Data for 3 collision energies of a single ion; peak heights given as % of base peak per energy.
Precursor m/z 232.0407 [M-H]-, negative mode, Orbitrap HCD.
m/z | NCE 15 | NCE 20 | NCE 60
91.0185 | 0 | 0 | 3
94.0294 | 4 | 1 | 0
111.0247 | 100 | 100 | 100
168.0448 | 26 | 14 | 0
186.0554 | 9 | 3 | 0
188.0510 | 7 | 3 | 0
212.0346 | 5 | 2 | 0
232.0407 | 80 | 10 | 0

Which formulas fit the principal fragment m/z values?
168.0448 C11H6NO-, 111.0247 C6H4FO-
Q: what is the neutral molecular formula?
C12H8FNO3
Suggested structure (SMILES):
O=C(O)c1ccnc(Oc2ccccc2F)c1
